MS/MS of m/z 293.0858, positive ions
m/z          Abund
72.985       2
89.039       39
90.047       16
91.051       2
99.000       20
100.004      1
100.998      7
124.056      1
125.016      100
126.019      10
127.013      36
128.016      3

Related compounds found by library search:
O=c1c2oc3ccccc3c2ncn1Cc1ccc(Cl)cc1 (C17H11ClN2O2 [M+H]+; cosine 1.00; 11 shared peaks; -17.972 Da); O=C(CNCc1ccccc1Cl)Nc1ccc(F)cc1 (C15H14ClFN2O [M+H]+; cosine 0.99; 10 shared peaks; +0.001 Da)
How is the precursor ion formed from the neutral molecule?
[M+H]+
Possible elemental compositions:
C15H14ClFN2O (+2.2 ppm), C11H16O9 (-3.1 ppm), C15H17ClN2S (-5.4 ppm); 45 CHNOPSFCl formulas within 10 ppm
What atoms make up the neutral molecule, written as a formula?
C15H14ClFN2O
Give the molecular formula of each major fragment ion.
90.047 C7H6+, 89.039 C7H5+
Detected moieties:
amide, secondary amine, benzene ring, aryl fluoride, aryl chloride
Assigned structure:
O=C(CNCc1ccccc1Cl)Nc1cccc(F)c1
Instrument:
Bruker timsTOF Pro 2
Which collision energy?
60 eV
CCS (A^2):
170.4
